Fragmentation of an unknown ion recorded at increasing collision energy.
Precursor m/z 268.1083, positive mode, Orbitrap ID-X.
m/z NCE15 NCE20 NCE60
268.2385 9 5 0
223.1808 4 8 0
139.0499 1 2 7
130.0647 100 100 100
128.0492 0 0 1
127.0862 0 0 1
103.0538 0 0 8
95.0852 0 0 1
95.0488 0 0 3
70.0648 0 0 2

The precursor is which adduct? [M+H]+. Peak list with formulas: 130.0647 C9H8N+. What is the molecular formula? C15H13N3O2. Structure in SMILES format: c1c[nH]c(=O)cc1C(=O)NCc1cc2ccccc2[nH]1.
